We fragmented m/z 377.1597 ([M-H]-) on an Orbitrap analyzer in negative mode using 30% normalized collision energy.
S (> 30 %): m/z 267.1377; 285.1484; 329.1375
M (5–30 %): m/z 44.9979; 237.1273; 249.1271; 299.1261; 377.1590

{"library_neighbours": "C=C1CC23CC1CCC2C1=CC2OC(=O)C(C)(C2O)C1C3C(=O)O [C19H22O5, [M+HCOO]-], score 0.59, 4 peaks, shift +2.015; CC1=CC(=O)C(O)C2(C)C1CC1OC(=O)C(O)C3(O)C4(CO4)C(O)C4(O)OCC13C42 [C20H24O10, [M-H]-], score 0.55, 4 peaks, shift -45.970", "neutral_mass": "378.1679", "formula": "C20H26O7", "precursor_ion": "C20H25O7-", "fragments": "329.1375 C19H21O5-; 285.1484 C18H21O3-; 267.1377 C18H19O2-", "rdbe": "8", "smiles": "CC1CC2OCC3(O)CCC(O)C(C14CC(c1ccoc1)OC4=O)C23CO", "name": "challenge-201"}
